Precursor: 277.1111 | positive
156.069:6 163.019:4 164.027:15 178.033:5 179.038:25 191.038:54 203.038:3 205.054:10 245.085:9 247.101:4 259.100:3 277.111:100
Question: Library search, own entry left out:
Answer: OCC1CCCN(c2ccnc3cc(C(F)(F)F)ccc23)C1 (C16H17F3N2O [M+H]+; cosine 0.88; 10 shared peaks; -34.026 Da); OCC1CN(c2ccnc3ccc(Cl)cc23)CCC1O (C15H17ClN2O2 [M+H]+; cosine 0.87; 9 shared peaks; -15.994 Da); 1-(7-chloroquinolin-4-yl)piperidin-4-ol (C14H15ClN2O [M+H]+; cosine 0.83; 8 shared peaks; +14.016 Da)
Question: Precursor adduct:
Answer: [M+H]+
Question: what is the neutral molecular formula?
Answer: C15H17ClN2O
Question: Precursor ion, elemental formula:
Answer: C15H18ClN2O+
Question: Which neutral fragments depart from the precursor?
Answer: H2O (water) to 259.100; CH2O (formaldehyde) to 247.101
Question: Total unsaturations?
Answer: 8
Question: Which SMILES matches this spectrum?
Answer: OCC1CCN(c2ccnc3cc(Cl)ccc23)CC1
Question: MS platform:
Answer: Bruker timsTOF Pro 2
Question: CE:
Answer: 40 eV
Question: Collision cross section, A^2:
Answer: 163.5
